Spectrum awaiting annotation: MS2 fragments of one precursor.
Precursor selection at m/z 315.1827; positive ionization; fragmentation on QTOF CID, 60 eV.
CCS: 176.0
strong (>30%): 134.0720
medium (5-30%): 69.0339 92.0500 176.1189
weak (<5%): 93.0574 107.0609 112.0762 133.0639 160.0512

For [M+H]+ the neutral molecule weighs 315.1827 - 1.0073 = 314.1754.
Candidate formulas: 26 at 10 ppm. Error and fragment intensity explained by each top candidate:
C14H23FN4O3 0.0 ppm, 100%
C10H22N10S +1.5 ppm, 100%
C17H22N4O2 +3.7 ppm, 100%
C12H23ClN8 +6.4 ppm, 100%
Candidates C17H22N4O2 and C10H22N10S explain the spectrum equally; C17H22N4O2 is correct (+3.7 ppm, RDBE 9).
Fragment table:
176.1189 C10H14N3+, loss of C7H9NO2
160.0512 C8H6N3O+, loss of C9H17NO
134.0720 C7H8N3+, loss of C10H15NO2
107.0609 C6H7N2+, loss of C11H16N2O2
93.0574 C6H7N+, loss of C11H16N3O2
92.0500 C6H6N+, loss of C11H17N3O2
69.0339 C4H5O+, loss of C13H18N4O
Fragmentation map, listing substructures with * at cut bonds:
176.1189 *Nc1nc2ccccc2n1CCC
160.0512 *C(=O)Nc1nc2ccccc2n1*
134.0720 *Nc1nc2ccccc2n1*
69.0339 *C(=O)CC(*)C
Output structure CCCn1c(NC(=O)C2CC(C)CC(=O)N2)nc2ccccc21, formula C17H22N4O2.
